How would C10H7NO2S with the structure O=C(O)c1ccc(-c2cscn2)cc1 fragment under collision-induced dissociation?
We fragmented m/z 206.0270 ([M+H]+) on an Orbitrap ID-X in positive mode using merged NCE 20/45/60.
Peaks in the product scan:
m/z (Th),relative abundance
91.0539,0.768
134.0183,0.061
135.0261,0.339
160.0214,0.055
162.0371,0.173
188.0164,0.039
206.0269,1.000
